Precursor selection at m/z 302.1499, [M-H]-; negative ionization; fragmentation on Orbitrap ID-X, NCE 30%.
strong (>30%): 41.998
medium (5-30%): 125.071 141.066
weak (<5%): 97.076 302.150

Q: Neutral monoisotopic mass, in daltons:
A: 303.1583
Q: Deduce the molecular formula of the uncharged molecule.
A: C16H21N3O3
Q: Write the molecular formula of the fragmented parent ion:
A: C16H20N3O3-
Q: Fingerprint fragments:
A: 41.998 = cyanate
Q: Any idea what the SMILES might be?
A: CCCCC(=O)Nc1nonc1-c1ccc(OCC)c(C)c1
Q: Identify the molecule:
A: N-[4-(4-ethoxy-3-methylphenyl)-1,2,5-oxadiazol-3-yl]pentanamide
